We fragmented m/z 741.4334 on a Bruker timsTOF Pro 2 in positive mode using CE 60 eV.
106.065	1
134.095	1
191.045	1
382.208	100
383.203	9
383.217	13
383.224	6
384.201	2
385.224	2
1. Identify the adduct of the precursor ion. [2M+Na]+
2. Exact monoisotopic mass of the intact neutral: 359.2209
3. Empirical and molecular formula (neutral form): C20H29N3O3
4. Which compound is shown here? 2-ethyl-N-({6-[3-(1,2-oxazol-3-yl)propanoyl]-6-azabicyclo[3.2.1]octan-8-yl}methyl)cyclopropane-1-carboxamide
5. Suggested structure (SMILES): CCC1CC1C(=O)NCC1C2CCCC1N(C(=O)CCc1ccon1)C2
